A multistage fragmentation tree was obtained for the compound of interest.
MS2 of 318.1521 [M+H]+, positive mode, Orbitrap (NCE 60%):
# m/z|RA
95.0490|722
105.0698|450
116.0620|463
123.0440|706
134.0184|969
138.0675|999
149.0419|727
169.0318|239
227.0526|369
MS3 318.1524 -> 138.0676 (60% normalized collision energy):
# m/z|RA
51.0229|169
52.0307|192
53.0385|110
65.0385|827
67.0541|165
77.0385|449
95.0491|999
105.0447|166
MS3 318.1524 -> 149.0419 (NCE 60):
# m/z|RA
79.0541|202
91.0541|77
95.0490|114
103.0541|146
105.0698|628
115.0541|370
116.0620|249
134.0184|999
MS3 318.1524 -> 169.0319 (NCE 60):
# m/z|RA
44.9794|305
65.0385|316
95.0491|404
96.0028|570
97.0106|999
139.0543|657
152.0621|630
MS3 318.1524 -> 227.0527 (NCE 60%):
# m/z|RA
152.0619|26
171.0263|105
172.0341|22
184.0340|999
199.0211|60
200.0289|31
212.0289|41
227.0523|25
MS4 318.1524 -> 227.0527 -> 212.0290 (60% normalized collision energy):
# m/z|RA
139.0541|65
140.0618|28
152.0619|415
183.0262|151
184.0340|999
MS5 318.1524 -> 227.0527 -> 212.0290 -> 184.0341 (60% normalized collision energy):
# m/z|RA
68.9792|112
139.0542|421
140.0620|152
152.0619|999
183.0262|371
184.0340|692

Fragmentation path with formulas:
C18H24NO2S+ -(C10H14NS)-> C8H10O2+
C18H24NO2S+ -(C9H15NO2)-> C9H9S+
C18H24NO2S+ -(C10H15N)-> C8H9O2S+
C18H24NO2S+ -(C4H13NO)-> C14H11OS+ -(CH3)-> C13H8OS+ -(CO)-> C12H8S+
Identify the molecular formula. C18H23NO2S. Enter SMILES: CNC(C)Cc1ccccc1Sc1ccc(OC)c(OC)c1. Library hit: N-(2-{2-[(3,4-dimethoxyphenyl)sulfanyl]phenyl}-1-methylethyl)-N-methylamine.
